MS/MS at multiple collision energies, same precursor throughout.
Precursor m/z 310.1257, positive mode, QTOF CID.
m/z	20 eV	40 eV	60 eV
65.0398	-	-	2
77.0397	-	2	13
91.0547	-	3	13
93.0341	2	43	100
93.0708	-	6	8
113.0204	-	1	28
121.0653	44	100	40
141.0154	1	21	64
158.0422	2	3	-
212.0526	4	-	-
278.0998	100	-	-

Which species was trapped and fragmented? [M+H]+
Q: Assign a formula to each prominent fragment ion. 278.0998 C15H14F2NO2+, 141.0154 C7H3F2O+, 121.0653 C8H9O+, 113.0204 C6H3F2+, 91.0547 C7H7+
Empirical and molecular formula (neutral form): C16H17F2NO3
Suggested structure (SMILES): COC(=O)C1C2CCC(C2)C1NC(=O)c1c(F)cccc1F
